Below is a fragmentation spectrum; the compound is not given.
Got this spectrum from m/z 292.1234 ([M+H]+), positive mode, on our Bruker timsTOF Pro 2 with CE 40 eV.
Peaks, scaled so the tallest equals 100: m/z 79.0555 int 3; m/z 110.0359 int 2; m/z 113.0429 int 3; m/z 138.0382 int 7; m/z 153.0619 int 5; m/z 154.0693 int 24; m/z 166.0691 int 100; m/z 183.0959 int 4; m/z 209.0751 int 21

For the [M+H]+ case the neutral comes to 292.1234 - 1.0073 = 291.1161 Da.
Formula: C13H17N5OS, +2.6 ppm, RDBE 8 (one of 26 candidates at 10 ppm).
Top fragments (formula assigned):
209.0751 C10H13N2OS+, loss of C3H5N3
183.0959 C9H15N2S+, loss of C4H3N3O
166.0691 C9H12NS+, loss of C4H6N4O
154.0693 C8H12NS+, loss of C5H6N4O
153.0619 C8H11NS+, loss of C5H7N4O
138.0382 C7H8NS+, loss of C6H10N4O
Substructures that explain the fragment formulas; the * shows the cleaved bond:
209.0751 *C(=O)NCCc1nc2c(s1)CCCC2
183.0959 *NCCc1nc2c(s1)CCCC2
166.0691 *CCc1nc2c(s1)CCCC2
154.0693 *Cc1nc2c(s1)CCCC2
Structure: O=C(NCCc1nc2c(s1)CCCC2)Nc1cn[nH]c1 (C13H17N5OS).
